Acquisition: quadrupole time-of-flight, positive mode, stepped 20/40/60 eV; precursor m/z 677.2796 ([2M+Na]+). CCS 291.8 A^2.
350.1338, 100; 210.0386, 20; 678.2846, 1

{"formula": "C15H17N7O2", "precursor_ion": "C30H34N14NaO4+", "groups": "urea; pyrazole; pyrimidine", "smiles": "Cc1noc(C)c1CN(C)C(=O)Nc1cnn(-c2ncccn2)c1", "name": "3-[(3,5-dimethyl-1,2-oxazol-4-yl)methyl]-3-methyl-1-[1-(pyrimidin-2-yl)-1H-pyrazol-4-yl]urea"}
